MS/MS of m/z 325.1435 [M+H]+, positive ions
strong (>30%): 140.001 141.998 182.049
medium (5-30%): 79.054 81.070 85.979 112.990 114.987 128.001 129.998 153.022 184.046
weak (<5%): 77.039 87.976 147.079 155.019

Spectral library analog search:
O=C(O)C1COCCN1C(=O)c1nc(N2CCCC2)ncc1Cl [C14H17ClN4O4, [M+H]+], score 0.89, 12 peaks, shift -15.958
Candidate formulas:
C13H20N6O2S (-1.9 ppm), C15H21ClN4O2 (+2.8 ppm), C13H17FN6O3 (+5.0 ppm); 50 CHNOPSFCl formulas within 10 ppm
What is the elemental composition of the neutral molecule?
C15H21ClN4O2
Key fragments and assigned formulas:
182.049 C8H9ClN3+, 140.001 C5H3ClN3+, 128.001 C4H3ClN3+, 112.990 C4H2ClN2+, 79.054 C6H7+
Which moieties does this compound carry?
amide, pyrrolidine, pyrimidine, aryl chloride
Structure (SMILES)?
C1CCCN1c1ncc(Cl)c(C(=O)NCCC2CCCO2)n1
Instrument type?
Bruker timsTOF Pro 2
Which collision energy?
60 eV
Collision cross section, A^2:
175.1
